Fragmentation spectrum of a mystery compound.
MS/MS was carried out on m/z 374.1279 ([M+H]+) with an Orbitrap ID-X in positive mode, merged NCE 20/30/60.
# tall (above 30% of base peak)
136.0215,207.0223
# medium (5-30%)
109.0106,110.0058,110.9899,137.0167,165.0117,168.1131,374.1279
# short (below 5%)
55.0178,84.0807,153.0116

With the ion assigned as [M+H]+, the free molecule has mass 374.1279 - 1.0073 = 373.1206.
Tolerance 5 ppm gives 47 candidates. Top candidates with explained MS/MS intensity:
C17H19N5O3S -0.6 ppm, 100%
C12H20ClN9OS +1.7 ppm, 100%
C11H20N9O2PS +2.1 ppm, 100%
C14H20FN5O4S -3.7 ppm, 100%
Candidate C17H19N5O3S preferred (-0.6 ppm, RDBE 11); candidates such as C12H20ClN9OS achieve the same coverage only with more heteroatom kinds.
Here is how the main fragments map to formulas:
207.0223 C9H7N2O2S+, loss of C8H13N3O
168.1131 C8H14N3O+, loss of C9H6N2O2S
165.0117 C7H5N2OS+, loss of C10H15N3O2
137.0167 C6H5N2S+, loss of C11H15N3O3
55.0178 C3H3O+, loss of C14H17N5O2S
Proposed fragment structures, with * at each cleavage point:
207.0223 *C(=O)CCc1nnc(-c2ccsc2)o1
168.1131 *N1CCC(c2nc(C)no2)CC1
165.0117 *Cc1nnc(-c2ccsc2)o1
55.0178 *CCC(*)=O
We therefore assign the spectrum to Cc1noc(C2CCN(C(=O)CCc3nnc(-c4ccsc4)o3)CC2)n1, a compound of formula C17H19N5O3S.
